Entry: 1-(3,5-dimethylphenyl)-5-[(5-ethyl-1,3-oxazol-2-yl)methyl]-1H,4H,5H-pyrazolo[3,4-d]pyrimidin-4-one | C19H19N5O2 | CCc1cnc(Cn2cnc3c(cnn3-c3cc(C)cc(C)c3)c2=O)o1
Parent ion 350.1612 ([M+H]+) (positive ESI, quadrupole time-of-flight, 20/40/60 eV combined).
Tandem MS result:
67.042;0.03 | 80.050;0.03 | 82.065;0.08 | 110.060;1.00 | 186.103;0.03 | 214.098;0.03 | 241.109;0.20 | 350.162;0.61
CCS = 193.8
